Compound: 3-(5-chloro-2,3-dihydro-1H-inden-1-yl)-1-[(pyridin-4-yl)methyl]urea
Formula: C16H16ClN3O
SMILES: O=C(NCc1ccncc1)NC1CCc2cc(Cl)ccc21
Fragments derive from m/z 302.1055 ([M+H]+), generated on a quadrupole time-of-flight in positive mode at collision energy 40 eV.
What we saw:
135.0558 100 C7H7N2O+
151.0314 91 C9H8Cl+
107.0611 68 C6H7N2+
116.0626 37 C9H8+
115.0548 24 C9H7+
108.0691 14 C6H8N2+
93.0582 12 C6H7N+
152.0832 7
134.0475 5
151.0749 5 C7H9N3O+
80.0505 4 C5H6N+
109.0767 3 C6H9N2+
CCS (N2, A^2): 175.0
